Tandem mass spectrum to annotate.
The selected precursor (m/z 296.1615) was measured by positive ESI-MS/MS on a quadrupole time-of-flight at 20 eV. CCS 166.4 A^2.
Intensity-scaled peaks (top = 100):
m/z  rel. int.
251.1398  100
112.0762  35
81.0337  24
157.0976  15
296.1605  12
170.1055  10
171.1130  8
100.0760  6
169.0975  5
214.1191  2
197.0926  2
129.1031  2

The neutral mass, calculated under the [M+H]+ assumption, is 296.1615 - 1.0073 = 295.1542 Da.
Within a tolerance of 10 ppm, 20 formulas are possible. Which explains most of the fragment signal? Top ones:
C14H21N3O4 +3.4 ppm, 99%
C12H23F2N3OS +4.2 ppm, 81%
C8H22N7O3P +6.9 ppm, 51%
No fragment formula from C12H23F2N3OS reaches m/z 157.0976, yet C14H21N3O4 explains it as C7H13N2O2+.
The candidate C14H21N3O4 wins on explained fragment intensity; error +3.4 ppm, RDBE 6.
Fragment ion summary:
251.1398 C13H19N2O3+, loss of formamide (or NH3 + CO) (CH3NO)
171.1130 C8H15N2O2+, loss of C6H7NO2
170.1055 C8H14N2O2+, loss of C6H8NO2
157.0976 C7H13N2O2+, loss of C7H9NO2
112.0762 C6H10NO+, loss of C8H12N2O3
100.0760 C5H10NO+, loss of C9H12N2O3; methylene-morpholinium
81.0337 C5H5O+, loss of C9H17N3O3
Confirmed: N(C)(Cc1ccco1)C(=O)CN1CCOC(C)C1C(N)=O (C14H21N3O4).
